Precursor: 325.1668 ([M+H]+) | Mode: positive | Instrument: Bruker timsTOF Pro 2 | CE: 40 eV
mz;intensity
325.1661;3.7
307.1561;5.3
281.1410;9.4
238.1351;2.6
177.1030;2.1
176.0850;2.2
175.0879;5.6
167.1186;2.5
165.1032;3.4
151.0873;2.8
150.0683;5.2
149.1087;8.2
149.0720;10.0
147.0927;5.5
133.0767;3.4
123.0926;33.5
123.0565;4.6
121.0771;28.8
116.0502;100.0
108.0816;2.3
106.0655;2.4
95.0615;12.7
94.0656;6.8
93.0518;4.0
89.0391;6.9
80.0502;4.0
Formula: C18H20N4O2. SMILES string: c1ccc(C#N)cc1CNC(=O)c1c2c(nn1C)C(C)OC(C)C2. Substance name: rac-(5R,7S)-N-[(3-cyanophenyl)methyl]-2,5,7-trimethyl-2H,4H,5H,7H-pyrano[3,4-c]pyrazole-3-carboxamide.
